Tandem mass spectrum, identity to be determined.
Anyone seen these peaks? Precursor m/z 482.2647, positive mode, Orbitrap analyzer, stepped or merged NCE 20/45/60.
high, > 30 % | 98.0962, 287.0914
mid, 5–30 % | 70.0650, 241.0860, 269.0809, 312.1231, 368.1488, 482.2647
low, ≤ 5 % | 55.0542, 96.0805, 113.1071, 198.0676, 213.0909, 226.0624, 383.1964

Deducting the [M+H]+ adduct from the precursor gives 482.2647 - 1.0073 = 481.2574 Da.
Exam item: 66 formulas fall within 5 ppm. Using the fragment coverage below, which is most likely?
C25H37F2N3O2S -0.1 ppm, 100%
C27H35N3O5 -0.5 ppm, 100%
C20H35N9O3S -1.9 ppm, 100%
Tie-break: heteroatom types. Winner C27H35N3O5 (-0.5 ppm, RDBE 12); runner-up C20H35N9O3S needs more element kinds.
Working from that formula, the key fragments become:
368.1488 C21H22NO5+, loss of C6H14N2
312.1231 C18H18NO4+, loss of C9H18N2O
269.0809 C16H13O4+, loss of C11H23N3O
241.0860 C15H13O3+, loss of C12H23N3O2
213.0909 C14H13O2+, loss of C13H23N3O3
98.0962 C6H12N+, loss of C21H24N2O5
70.0650 C4H8N+, loss of C23H28N2O5
The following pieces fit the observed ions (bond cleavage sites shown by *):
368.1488 *C(=O)c1cc(-c2cc(OC)cc(OC)c2)cc2c1OCCN(C(=O)CC)C2
98.0962 *C1CCCN(C)C1
With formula C27H35N3O5, the structure that explains the spectrum is CCC(=O)N1CCOc2c(cc(-c3cc(OC)cc(OC)c3)cc2C(=O)NC2CCCN(C)C2)C1.
